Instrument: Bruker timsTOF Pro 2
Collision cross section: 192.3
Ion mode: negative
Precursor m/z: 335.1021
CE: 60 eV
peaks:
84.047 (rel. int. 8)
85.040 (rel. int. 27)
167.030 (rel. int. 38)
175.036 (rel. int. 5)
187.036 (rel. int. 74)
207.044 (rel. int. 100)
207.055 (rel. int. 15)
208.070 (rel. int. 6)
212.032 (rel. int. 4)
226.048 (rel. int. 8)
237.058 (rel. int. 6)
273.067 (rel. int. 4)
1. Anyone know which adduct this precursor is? [M-H]-
2. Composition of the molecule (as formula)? C17H15F3N2O2
3. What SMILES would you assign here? CC(=O)NCCNC(=O)c1ccc(-c2cc(F)c(F)c(F)c2)cc1
